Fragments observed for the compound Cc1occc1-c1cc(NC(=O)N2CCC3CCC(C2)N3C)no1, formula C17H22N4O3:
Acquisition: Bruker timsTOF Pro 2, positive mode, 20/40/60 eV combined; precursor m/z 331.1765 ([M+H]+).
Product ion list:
141.1394 999 C8H17N2+
331.1775 132 C17H23N4O3+
191.0459 104 C9H7N2O3+
113.1080 92 C6H13N2+
98.0973 53 C6H12N+
135.0559 46 C7H7N2O+
120.0450 38 C7H6NO+
96.0817 37 C6H10N+
167.1186 32 C9H15N2O+
112.1127 22 C7H14N+
Ion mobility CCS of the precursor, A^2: 177.6
